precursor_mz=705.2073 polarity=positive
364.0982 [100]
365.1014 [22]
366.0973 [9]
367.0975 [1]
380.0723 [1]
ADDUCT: [2M+Na]+
FORMULA: C19H19NO3S
INSTRUMENT: Bruker timsTOF Pro 2
COLLISION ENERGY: 20 eV
CCS: 260.5
